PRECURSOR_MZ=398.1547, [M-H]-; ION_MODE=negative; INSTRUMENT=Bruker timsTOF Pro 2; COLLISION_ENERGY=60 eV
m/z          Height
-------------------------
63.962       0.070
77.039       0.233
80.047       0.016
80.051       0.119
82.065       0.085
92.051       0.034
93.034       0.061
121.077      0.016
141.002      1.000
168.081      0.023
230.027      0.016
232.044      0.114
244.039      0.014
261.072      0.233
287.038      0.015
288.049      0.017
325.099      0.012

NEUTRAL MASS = 399.1617
PRECURSOR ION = C21H24N3O3S-
FRAGMENTS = 141.002 C6H5O2S-, 80.051 C5H6N-, 77.039 C6H5-
FORMULA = C21H25N3O3S
RDBE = 11
GROUPS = aniline nitrogen; sulfonamide; urea; benzene ring; pyrrolidine
SMILES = C(=O)(NCc1ccccc1NS(=O)(=O)c1ccccc1)N1CCCC12CCC2
